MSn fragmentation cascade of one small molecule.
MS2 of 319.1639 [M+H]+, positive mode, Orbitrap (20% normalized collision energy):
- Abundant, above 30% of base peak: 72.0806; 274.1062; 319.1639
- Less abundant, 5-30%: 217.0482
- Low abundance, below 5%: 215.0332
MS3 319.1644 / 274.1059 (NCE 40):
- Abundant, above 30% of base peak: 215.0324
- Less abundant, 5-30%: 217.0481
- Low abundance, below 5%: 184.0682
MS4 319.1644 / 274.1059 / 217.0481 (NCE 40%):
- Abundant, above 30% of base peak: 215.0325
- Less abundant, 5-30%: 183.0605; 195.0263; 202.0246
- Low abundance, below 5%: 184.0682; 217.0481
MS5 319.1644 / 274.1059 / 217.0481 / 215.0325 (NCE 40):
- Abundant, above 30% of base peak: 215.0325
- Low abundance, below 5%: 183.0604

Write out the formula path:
C18H24FN2S+, minus C2H7N gives C16H17FNS+, minus C3H7N gives C13H10FS+, minus H2 gives C13H8FS+
Q: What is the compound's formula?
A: C18H23FN2S
Q: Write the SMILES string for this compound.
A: CN(C)CCN(C)Cc1ccccc1Sc1ccccc1F
Q: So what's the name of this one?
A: N~1~-{2-[(2-fluorophenyl)sulfanyl]benzyl}-N~1~,N~2~,N~2~-trimethyl-1,2-ethanediamine
